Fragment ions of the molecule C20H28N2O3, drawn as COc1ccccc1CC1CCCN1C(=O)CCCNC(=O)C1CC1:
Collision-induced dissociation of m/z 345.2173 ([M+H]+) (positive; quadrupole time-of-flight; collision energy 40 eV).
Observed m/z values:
69.033 30; 86.060 19
87.044 2; 91.055 11
93.070 3; 98.060 6
121.065 94; 133.077 3
143.086 3; 147.080 9
154.086 3; 160.089 3
175.112 26; 192.139 80
259.181 22; 260.165 100
